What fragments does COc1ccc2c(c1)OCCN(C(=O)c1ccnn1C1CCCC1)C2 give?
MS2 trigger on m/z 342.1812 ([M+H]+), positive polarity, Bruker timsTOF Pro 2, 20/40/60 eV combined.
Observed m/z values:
94.0411|17; 95.0256|19
138.0675|100; 274.1197|10
342.1826|7
